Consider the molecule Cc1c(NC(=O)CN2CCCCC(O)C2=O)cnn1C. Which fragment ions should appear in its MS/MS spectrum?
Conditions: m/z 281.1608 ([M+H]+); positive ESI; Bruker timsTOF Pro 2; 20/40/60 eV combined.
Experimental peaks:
- Weak: 96.0813
- Medium: 85.0656
- Strong: 114.0923 / 142.0873 / 170.0821
